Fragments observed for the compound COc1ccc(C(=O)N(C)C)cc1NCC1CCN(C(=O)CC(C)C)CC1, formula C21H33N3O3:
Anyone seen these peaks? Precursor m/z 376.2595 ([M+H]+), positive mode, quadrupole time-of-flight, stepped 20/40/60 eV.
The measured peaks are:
big peaks, >30%: 331.2027 [C19H27N2O3+] 376.2608 [C21H34N3O3+]. mid-size peaks, 5-30%: 96.0811 [C6H10N+] 98.0968 [C6H12N+] 135.0684 [C8H9NO+] 164.1440 [C11H18N+] 292.2029 [C16H26N3O2+]. small peaks, <5%: 247.1448 [C14H19N2O2+] 164.0713 [C9H10NO2+] 136.0754 [C8H10NO+] 120.0448 [C7H6NO+] 230.1181 [C14H16NO2+] 275.1391 [C15H19N2O3+] 79.0544 [C6H7+].
Ion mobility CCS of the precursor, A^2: 189.0
